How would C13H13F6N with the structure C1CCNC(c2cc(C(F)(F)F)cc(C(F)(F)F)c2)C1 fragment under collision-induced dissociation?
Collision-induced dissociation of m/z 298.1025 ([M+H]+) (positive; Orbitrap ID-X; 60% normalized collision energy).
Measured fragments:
66.015/12%
164.043/19%
165.051/10%
184.050/9%
185.057/26%
213.032/49%
213.089/14%
222.034/15%
227.029/58%
233.039/100%
241.064/7%
253.045/62%
